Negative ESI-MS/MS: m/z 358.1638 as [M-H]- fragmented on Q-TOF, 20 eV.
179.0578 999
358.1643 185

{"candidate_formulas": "C11H24F3N7OS (-1.2 ppm), C16H21N7O3 (+1.4 ppm), C24H22FNO (+7.1 ppm); 57 CHNOPSFCl formulas within 10 ppm", "formula": "C16H21N7O3", "smiles": "Cc1nn(C)c(NC(=O)CCn2cnc3c2c(=O)n(C)c(=O)n3C)c1C"}
